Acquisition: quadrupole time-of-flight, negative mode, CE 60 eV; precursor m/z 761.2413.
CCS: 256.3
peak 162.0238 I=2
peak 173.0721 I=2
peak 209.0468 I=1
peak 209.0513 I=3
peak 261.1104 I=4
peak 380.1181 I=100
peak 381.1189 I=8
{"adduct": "[2M-H]-", "neutral_mass": "381.1244", "formula": "C21H20ClN3O2", "rdbe": "13", "smiles": "Cn1cc(CC(=O)Nc2ccc(Cl)c(C(=O)NC3CC3)c2)c2ccccc21"}
